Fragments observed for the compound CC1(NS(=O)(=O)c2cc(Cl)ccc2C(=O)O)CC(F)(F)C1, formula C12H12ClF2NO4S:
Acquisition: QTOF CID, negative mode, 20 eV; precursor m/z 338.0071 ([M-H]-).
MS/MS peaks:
149.0161/46|150.0116/25|254.0053/368 C11H9ClNO2S-|274.0117/999|294.0184/167 C11H11ClF2NO2S-|338.0079/66 C12H11ClF2NO4S-
CCS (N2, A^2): 164.7
